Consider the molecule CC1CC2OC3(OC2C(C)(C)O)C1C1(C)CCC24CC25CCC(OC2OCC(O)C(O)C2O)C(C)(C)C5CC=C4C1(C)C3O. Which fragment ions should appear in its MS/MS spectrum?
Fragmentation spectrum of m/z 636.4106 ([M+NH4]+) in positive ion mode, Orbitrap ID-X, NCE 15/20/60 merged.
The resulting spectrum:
High, above 30% of base peak at m/z 73.0281 [C3H5O2+], 433.3110 [C30H41O2+], 451.3213 [C30H43O3+], 469.3315 [C30H45O4+], 487.3421 [C30H47O5+].
Mid, 5-30% at m/z 57.0332 [C3H5O+], 95.0852 [C7H11+], 107.0852 [C8H11+], 109.1009 [C8H13+], 119.0854 [C9H11+], 121.1008 [C9H13+], 275.2014 [C18H27O2+], 410.0297, 583.3642 [C35H51O7+], 601.3732 [C35H53O8+], 618.4003.
